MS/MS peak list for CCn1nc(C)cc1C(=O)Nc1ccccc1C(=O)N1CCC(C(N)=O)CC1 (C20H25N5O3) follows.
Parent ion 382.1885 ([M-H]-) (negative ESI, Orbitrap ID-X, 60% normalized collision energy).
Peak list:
strong (>30%): 41.9981 [CNO-] 81.0454 [C4H5N2-] 161.0352 [C8H5N2O2-]
medium (5-30%): 68.0502 [C4H6N-] 229.0976 [C13H13N2O2-]
weak (<5%): 92.0500 [C6H6N-] 127.0870 145.0399 211.0865
